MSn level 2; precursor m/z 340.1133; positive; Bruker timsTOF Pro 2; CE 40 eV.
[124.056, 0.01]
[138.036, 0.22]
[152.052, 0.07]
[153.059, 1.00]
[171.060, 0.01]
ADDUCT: [M+H]+
FORMULA: C15H18FN3O3S
FRAGMENTS: 138.036 C7H5FNO+
SMILES: CC(C)Cn1cnc(S(=O)(=O)N2CCOc3cccc(F)c32)c1
NAME: 5-fluoro-4-{[1-(2-methylpropyl)-1H-imidazol-4-yl]sulfonyl}-3,4-dihydro-2H-1,4-benzoxazine
